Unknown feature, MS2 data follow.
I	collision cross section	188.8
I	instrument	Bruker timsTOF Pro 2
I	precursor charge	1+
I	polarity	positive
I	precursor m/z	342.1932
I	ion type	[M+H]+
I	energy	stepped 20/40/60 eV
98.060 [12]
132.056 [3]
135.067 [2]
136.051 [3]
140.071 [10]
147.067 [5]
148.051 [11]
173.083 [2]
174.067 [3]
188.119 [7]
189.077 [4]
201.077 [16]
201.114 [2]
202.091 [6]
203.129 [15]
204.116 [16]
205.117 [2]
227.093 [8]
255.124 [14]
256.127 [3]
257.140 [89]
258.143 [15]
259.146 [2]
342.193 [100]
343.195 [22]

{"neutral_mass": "341.1852", "precursor_ion": "C18H24N5O2+", "fragments": "257.140 C14H17N4O+; 255.124 C14H15N4O+; 203.129 C11H15N4+; 201.077 C10H9N4O+; 98.060 C5H8NO+", "formula": "C18H23N5O2", "rdbe": "10", "groups": "lactam; pyridine; piperidine", "smiles": "O=C1CCCN1CCc1nc(-c2ccc(N3CCCCC3)nc2)no1"}
